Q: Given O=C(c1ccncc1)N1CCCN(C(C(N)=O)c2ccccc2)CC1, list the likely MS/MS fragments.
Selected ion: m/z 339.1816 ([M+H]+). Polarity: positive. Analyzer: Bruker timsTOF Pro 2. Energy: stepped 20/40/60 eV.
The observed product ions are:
BIG PEAKS (> 30 %)	339.1818 [C19H23N4O2+] / 106.0655 [C7H8N+] / 294.1607 [C18H20N3O+] / 106.0290 [C6H4NO+]
MID-SIZE PEAKS (5–30 %)	79.0543 [C6H7+] / 134.0605 [C8H8NO+] / 175.0874 [C10H11N2O+] / 78.0341 [C5H4N+] / 189.1027 [C11H13N2O+] / 163.0872 [C9H11N2O+]
CCS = 180.7
